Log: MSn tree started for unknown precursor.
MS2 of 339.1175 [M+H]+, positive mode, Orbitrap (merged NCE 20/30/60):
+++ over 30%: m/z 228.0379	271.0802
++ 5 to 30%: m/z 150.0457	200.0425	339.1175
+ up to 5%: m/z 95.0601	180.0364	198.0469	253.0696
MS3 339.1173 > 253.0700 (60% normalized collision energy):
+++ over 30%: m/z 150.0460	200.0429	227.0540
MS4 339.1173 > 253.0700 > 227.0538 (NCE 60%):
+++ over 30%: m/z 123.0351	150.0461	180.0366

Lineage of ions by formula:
C14H14F3N6O+ -(C3H6N2O)-> C11H8F3N4+ -(C2H2)-> C9H6F3N4+
FORMULA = C14H13F3N6O
SMILES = Cn1nc(C(F)(F)F)c2cc(C(=O)NCCn3cccn3)cnc21
